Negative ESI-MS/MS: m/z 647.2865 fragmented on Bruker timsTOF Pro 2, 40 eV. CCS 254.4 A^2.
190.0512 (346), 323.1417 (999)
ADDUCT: [2M-H]-
FORMULA: C19H20N2O3
SMILES: CCc1ccc(N2CC(C(=O)Nc3ccc(O)cc3)CC2=O)cc1
